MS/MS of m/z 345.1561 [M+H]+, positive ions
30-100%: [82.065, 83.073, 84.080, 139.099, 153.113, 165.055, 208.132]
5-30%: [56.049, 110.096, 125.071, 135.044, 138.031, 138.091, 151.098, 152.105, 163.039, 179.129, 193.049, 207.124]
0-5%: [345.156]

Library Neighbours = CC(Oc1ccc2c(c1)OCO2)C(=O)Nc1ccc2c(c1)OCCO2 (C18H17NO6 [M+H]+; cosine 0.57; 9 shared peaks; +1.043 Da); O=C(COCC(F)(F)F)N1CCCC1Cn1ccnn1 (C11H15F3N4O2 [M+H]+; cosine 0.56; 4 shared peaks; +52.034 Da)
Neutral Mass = 344.1485
Candidate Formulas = C17H20N4O4 (+1.1 ppm), C15H28ClF2O2P (+1.4 ppm), C11H26Cl2N6O2 (-1.8 ppm), C16H25ClN2O4 (-4.2 ppm), C12H29ClN4OS2 (+4.9 ppm); 31 CHNOPSFCl formulas within 5 ppm
Formula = C17H20N4O4
Fragments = 165.055 C9H9O3+; 153.113 C7H13N4+; 84.080 C5H10N+; 83.073 C5H9N+; 82.065 C5H8N+
Smiles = CC(Oc1ccc2c(c1)OCO2)C(=O)N1CCC(n2nccn2)CC1
Instrument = Orbitrap ID-X
Collision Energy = 30% (normalized)
